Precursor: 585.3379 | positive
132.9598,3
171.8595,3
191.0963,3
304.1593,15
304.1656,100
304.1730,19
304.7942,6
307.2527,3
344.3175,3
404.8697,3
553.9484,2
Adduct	[2M+Na]+
Neutral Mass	281.1739
Formula	C14H23N3O3
Instrument	Bruker timsTOF Pro 2
Collision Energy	60 eV
Ccs	253.6
